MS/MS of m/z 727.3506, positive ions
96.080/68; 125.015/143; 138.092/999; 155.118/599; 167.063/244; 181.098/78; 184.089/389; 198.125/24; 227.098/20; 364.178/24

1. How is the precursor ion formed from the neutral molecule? [2M+H]+
2. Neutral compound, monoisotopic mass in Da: 363.1714
3. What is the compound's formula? C19H26ClN3O2
4. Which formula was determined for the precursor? C38H53Cl2N6O4+
5. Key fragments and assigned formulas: 184.089 C10H15ClN+, 155.118 C8H15N2O+, 138.092 C8H12NO+
6. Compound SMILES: Cc1noc(C)c1CC(C)NC(=O)NCC(C)(C)c1cccc(Cl)c1
7. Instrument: Bruker timsTOF Pro 2
8. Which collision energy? 60 eV
9. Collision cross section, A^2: 257.7
